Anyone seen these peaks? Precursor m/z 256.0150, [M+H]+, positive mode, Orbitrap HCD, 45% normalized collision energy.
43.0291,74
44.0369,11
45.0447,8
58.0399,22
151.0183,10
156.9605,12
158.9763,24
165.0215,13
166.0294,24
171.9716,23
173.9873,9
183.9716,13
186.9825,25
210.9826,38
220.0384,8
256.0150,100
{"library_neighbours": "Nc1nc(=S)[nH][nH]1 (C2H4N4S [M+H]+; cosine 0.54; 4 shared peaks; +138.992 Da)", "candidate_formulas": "C9H7Cl2N5 (-0.5 ppm), C9H6ClF4NO (+1.3 ppm), C13H6NO3P (-3.2 ppm), C7H2F5N3O2 (+3.9 ppm), C6H8Cl2FN5O (-5.0 ppm); 14 CHNOPSFCl formulas within 5 ppm", "formula": "C9H7Cl2N5", "class": "Benzenoids > Benzene and substituted derivatives > Halobenzenes", "name": "lamotrigine", "smiles": "Nc1nnc(-c2cccc(Cl)c2Cl)c(N)n1"}
